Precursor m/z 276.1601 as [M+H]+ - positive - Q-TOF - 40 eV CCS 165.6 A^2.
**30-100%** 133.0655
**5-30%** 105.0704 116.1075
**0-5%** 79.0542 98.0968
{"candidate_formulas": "C9H21N7OS (0.0 ppm), C16H21NO3 (+2.5 ppm), C14H23F2NS (+3.3 ppm), C10H22N5O2P (+6.2 ppm), C14H18FN5 (-6.5 ppm); 10 CHNOPSFCl formulas within 10 ppm", "formula": "C16H21NO3", "smiles": "CC1COC(C)CN1C(=O)Cc1ccc2c(c1)CCO2"}
